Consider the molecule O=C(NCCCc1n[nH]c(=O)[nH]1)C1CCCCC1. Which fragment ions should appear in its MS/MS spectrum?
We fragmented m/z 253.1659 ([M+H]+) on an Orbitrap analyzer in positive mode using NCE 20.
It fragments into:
30-100%:
83.0851 [C6H11+]	143.0923 [C5H11N4O+]	253.1658 [C12H21N4O2+]
5-30%:
111.0800 [C7H11O+]	126.0657 [C5H8N3O+]
0-5%:
55.0539 [C4H7+]	235.1551 [C12H19N4O+]
